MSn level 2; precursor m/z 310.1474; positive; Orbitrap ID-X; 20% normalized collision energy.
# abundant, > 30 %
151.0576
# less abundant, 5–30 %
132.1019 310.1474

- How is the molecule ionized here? [M+H]+
- Molecular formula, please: C16H23NO3S
- Exercise: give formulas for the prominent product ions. 151.0576 C9H11S+; 132.1019 C6H14NO2+
- The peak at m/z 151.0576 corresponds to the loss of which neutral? C7H13NO3
- Enter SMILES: CN(CC1COCCO1)C(=O)C1(c2cccs2)CCCC1
